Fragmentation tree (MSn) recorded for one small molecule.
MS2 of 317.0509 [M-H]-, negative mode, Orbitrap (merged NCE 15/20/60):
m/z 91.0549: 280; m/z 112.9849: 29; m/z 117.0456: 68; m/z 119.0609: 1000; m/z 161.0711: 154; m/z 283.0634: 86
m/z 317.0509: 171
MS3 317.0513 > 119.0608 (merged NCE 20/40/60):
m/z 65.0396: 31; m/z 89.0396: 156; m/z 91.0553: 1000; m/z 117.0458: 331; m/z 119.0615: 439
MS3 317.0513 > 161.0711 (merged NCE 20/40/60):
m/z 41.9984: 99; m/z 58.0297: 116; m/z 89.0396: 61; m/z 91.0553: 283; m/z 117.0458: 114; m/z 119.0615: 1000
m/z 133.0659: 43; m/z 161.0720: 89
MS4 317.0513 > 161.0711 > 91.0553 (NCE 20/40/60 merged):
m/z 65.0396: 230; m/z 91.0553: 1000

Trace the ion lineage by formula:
C16H14ClN2OS- -(C9H7ClOS)-> C7H7N2-
C16H14ClN2OS- -(C7H5ClS)-> C9H9N2O- -(C2H2N2O)-> C7H7-
1. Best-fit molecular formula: C16H15ClN2OS
2. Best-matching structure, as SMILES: N(=Cc1ccccc1)NC(=O)CSCc1ccc(Cl)cc1
3. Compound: N'-benzylidene-2-[(4-chlorobenzyl)sulfanyl]acetohydrazide
